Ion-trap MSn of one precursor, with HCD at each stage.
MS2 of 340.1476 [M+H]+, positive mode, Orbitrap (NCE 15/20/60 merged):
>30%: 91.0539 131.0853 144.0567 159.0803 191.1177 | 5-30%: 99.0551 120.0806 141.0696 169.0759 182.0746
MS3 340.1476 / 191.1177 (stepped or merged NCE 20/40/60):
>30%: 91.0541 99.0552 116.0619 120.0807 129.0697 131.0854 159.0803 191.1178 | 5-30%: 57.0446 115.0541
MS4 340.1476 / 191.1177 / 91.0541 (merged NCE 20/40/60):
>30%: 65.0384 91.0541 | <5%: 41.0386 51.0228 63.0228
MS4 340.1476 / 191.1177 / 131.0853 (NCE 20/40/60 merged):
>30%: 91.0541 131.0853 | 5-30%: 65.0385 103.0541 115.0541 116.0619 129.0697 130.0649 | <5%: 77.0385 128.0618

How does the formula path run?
C19H22N3OS+, minus C8H7NS gives C11H15N2O+, minus C4H8N2O gives C7H7+
C19H22N3OS+, minus C8H7NS gives C11H15N2O+, minus CH4N2O gives C10H11+
Question: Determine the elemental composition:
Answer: C19H21N3OS
Question: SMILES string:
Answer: Cc1ccc(C2CC2C(=O)NNC(=S)NCc2ccccc2)cc1
